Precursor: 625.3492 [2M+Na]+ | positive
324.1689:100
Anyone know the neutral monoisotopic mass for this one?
301.1790
Elemental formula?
C17H23N3O2
Instrument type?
Bruker timsTOF Pro 2
CE:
stepped 20/40/60 eV
CCS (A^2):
254.9
